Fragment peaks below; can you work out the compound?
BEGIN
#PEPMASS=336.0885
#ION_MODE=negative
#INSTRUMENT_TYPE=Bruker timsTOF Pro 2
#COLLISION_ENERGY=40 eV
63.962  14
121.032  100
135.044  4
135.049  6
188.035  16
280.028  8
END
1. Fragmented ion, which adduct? [M-H]-
2. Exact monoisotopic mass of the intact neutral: 337.0959
3. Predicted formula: C14H18F3NO3S
4. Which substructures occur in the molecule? amide; benzene ring; trifluoromethyl
5. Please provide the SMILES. C(F)(F)(F)c1cccc(C(=O)NCCS(=O)(=O)C(C)(C)C)c1
6. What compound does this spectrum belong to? N-[2-(2-methylpropane-2-sulfonyl)ethyl]-3-(trifluoromethyl)benzamide
